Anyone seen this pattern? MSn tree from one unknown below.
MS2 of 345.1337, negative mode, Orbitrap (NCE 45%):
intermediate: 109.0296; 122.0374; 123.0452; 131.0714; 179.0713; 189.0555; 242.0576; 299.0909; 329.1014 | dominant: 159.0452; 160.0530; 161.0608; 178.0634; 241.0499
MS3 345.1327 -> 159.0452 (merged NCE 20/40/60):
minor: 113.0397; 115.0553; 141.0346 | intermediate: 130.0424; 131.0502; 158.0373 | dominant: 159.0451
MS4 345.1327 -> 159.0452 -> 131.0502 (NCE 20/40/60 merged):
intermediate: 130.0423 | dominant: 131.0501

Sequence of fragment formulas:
C19H21O6- -(C9H14O4)-> C10H7O2- -(CO)-> C9H7O-
1. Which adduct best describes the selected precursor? [M-H]-
2. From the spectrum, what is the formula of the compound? C19H22O6
3. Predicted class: Lignans, neolignans and related compounds > Furanoid lignans > Tetrahydrofuran lignans
4. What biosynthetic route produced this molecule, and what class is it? Shikimates and Phenylpropanoids / Lignans / Furanoid lignans
5. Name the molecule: Taxiresinol
6. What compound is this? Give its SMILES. c1cc(CC2COC(c3ccc(O)c(O)c3)C2CO)cc(OC)c1O
